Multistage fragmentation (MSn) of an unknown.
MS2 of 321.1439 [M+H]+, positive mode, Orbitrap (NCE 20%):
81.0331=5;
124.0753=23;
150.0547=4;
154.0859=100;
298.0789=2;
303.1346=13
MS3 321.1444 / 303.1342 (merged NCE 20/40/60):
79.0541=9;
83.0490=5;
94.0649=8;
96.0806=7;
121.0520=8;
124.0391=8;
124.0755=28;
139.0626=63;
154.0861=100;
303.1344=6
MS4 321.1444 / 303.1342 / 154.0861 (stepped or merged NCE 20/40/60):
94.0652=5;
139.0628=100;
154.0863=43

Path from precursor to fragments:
C16H21N2O5+, minus H2O gives C16H19N2O4+, minus C8H7NO2 gives C8H12NO2+
Identify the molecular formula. C16H20N2O5
Best-matching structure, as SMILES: COc1cccc(NC(=O)NCC(C)(O)c2ccco2)c1OC
